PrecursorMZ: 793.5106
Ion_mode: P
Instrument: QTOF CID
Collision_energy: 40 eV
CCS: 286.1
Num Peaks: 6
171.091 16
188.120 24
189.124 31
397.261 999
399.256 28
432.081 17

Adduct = [2M+H]+
Formula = C23H32N4O2
Fragments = 397.261 C23H33N4O2+
Smiles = CC(NC(=O)C(NC(=O)C1CCCCC1)C(C)C)c1ccc(-n2ccnc2)cc1
